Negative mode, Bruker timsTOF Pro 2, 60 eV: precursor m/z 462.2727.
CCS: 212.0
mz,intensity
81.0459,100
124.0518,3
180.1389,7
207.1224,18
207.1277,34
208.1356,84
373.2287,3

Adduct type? [M+HCOO]-. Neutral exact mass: 417.2740. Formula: C22H35N5O3. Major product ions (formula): 208.1356 C12H18NO2-, 180.1389 C11H18NO-, 81.0459 C4H5N2-. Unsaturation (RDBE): 8. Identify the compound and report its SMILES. CC(C)C(NC(=O)C1CCCCC1)C(=O)N1CCC(NC(=O)c2cnn(C)c2)CC1.
